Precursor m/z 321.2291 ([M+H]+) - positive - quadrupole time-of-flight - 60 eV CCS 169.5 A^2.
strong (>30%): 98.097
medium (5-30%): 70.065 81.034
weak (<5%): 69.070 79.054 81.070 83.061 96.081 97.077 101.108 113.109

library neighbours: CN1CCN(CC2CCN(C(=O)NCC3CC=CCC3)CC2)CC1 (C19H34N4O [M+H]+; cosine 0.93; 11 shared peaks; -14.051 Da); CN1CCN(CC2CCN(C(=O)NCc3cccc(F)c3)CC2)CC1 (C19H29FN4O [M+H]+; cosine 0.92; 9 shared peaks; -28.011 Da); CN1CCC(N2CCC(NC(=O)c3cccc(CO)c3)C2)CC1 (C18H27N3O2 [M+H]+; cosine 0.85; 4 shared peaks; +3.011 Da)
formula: C17H28N4O2
fragments: 98.097 C6H12N+, 81.034 C5H5O+, 70.065 C4H8N+, 69.070 C5H9+
smiles: CN1CCN(CC2CCN(C(=O)NCc3ccoc3)CC2)CC1
